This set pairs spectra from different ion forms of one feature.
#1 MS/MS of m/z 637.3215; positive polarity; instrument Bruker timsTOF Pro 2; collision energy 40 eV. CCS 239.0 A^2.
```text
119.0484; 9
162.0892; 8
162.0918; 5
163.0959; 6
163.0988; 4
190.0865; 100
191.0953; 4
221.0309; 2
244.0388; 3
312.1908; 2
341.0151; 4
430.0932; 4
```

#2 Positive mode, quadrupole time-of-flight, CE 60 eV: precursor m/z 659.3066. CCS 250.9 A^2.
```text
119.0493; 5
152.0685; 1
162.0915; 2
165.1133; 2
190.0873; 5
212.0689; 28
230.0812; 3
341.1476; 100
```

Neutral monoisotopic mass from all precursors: 318.1571 from 637.3215 as [2M+H]+, 318.1587 from 659.3066 as [2M+Na]+.
1. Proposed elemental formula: C17H22N2O4
2. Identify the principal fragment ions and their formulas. from the [2M+Na]+ precursor, 341.1476 C17H22N2NaO4+; 212.0689 C11H11NNaO2+; 190.0873 C11H12NO2+; 119.0493 C8H7O+
3. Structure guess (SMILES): Cc1ccc(C(=O)N(C)CC(=O)N2CCCC(C(=O)O)C2)cc1
4. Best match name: 1-{2-[N-methyl-1-(4-methylphenyl)formamido]acetyl}piperidine-3-carboxylic acid
